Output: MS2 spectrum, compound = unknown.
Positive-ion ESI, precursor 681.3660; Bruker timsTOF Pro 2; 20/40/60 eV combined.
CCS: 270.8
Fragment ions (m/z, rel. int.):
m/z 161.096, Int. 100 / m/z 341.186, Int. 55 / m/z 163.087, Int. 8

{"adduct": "[2M+H]+", "formula": "C20H24N2O3", "smiles": "c1(C(C)(C)C)ccc(C(=O)Nc2ccccc2NC(=O)COC)cc1"}
